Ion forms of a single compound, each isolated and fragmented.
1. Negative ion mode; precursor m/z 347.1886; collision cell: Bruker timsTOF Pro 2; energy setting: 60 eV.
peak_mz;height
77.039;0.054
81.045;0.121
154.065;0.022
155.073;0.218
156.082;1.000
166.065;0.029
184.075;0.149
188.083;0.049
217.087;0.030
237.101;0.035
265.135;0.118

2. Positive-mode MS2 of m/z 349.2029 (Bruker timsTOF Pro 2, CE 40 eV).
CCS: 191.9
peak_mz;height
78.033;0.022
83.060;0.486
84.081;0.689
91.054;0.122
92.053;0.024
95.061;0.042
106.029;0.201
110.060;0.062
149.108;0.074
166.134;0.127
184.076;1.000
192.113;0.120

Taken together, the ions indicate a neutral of 348.1959 from 347.1886 as [M-H]-, 348.1956 from 349.2029 as [M+H]+.
Q: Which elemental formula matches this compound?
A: C21H24N4O
Q: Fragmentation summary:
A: from the [M-H]- precursor, 265.135 C17H17N2O-; 184.075 C12H10NO-; 156.082 C11H10N-; 155.073 C11H9N-; 81.045 C4H5N2-
Q: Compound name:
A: 1-(5-benzyl-1H-pyrrole-2-carbonyl)-2-(1-methyl-1H-pyrazol-5-yl)piperidine
Q: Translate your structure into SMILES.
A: Cn1nccc1C1CCCCN1C(=O)c1ccc(Cc2ccccc2)[nH]1
